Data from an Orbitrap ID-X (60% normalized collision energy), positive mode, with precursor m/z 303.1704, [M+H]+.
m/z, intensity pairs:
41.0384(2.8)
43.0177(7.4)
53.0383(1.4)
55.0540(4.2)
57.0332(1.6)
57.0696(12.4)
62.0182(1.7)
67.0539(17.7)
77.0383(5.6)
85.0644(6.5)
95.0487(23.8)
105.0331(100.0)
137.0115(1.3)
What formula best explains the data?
C17H22N2O3
Compound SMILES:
O=C(c1ccccc1)N1CCN(C(=O)C2CCOCC2)CC1
